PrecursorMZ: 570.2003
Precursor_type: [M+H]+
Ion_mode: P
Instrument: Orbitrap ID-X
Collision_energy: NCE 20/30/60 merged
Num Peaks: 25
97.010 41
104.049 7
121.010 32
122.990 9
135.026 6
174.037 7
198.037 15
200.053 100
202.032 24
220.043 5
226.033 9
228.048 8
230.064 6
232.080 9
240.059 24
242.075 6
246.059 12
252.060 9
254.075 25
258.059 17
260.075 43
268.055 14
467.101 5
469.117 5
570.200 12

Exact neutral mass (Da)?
569.1919
Empirical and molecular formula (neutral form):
C31H31N5O2S2
Structural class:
Benzene and substituted derivatives / Anilides
Propose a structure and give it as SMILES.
COCCCc1sc(-c2ccccc2)nc1C(=O)Nc1ccccc1-c1nc2cc(CN3CCCC3)cnc2s1
